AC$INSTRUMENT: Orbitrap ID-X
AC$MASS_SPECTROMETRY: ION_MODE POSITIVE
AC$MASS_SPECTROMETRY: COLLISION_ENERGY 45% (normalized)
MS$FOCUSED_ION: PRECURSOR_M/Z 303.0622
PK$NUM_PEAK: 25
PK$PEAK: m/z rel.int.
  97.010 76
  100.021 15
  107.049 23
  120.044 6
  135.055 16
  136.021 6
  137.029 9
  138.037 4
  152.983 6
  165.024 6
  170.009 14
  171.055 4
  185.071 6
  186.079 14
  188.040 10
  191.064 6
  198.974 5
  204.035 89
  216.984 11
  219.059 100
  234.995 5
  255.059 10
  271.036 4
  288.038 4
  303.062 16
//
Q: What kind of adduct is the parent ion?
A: [M+H]+
Q: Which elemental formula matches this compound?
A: C15H14N2OS2
Q: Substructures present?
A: methoxy; aniline nitrogen; benzene ring; thiophene; thiazole
Q: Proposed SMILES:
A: COc1ccccc1Nc1nc(Cc2ccsc2)cs1
